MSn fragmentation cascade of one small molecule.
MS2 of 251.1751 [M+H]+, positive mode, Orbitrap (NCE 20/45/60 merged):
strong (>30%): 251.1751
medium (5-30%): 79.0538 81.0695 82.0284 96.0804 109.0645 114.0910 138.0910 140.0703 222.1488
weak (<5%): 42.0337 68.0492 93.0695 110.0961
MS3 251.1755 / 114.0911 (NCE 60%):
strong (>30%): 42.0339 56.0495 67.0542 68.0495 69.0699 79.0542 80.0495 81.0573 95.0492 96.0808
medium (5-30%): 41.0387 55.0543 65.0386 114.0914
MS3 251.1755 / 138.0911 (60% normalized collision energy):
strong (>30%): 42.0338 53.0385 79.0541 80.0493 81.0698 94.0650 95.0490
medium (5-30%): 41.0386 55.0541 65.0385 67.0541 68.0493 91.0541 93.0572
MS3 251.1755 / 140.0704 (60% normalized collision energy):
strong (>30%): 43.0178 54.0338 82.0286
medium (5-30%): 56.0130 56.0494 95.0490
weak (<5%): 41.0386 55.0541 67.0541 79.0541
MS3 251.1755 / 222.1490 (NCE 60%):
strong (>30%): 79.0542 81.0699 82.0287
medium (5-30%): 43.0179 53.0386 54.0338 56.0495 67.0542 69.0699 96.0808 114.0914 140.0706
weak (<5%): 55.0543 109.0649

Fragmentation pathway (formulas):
C14H23N2O2+, minus C8H11NO gives C6H12NO+
C14H23N2O2+, minus C6H11NO gives C8H12NO+
C14H23N2O2+, minus C7H13N gives C7H10NO2+
C14H23N2O2+, minus CH3N gives C13H20NO2+
- Which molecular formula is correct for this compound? C14H22N2O2
- Top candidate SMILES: O=C(C1CC12CCNCC2)N1CC2CCC(C1)O2
